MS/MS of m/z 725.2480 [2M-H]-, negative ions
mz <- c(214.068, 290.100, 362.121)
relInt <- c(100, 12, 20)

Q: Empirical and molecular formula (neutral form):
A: C19H19F2NO4
Q: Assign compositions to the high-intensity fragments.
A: 362.121 C19H18F2NO4-; 290.100 C16H14F2NO2-; 214.068 C10H10F2NO2-
Q: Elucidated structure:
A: c1(F)cc(CN(CCC(=O)O)C(=O)Cc2ccc(OC)cc2)ccc1F
Q: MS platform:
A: Bruker timsTOF Pro 2
Q: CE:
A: 40 eV
Q: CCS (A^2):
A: 254.1
